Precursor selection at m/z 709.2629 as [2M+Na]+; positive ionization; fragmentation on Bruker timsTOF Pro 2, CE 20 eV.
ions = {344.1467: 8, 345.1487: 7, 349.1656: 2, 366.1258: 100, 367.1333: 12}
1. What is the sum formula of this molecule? C15H22FN3O3S
